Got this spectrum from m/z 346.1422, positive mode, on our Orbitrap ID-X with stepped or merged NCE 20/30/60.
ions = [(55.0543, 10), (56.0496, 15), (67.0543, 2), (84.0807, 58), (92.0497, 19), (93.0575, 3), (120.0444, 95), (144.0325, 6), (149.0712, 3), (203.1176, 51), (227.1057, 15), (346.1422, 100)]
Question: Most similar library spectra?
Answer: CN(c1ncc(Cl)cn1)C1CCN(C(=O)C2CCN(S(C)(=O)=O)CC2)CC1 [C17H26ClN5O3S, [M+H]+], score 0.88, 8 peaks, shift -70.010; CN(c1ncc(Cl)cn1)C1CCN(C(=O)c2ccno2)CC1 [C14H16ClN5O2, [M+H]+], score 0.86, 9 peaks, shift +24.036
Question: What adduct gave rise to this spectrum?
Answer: [M+H]+
Question: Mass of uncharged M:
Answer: 345.1356
Question: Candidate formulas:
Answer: C17H19F4NO2 (-0.8 ppm), C12H25FNO7P (-1.0 ppm), C15H24FN3OS2 (+1.3 ppm), C17H20ClN5O (-2.1 ppm); 34 CHNOPSFCl formulas within 5 ppm
Question: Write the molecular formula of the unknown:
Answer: C17H20ClN5O
Question: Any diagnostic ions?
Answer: 84.0807 = tetrahydropyridinium (piperidine type)
Question: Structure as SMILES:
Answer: CN(c1ncc(Cl)cn1)C1CCN(C(=O)Cc2cccnc2)CC1
Question: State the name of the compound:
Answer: 1-{4-[(5-chloropyrimidin-2-yl)(methyl)amino]piperidin-1-yl}-2-(pyridin-3-yl)ethan-1-one
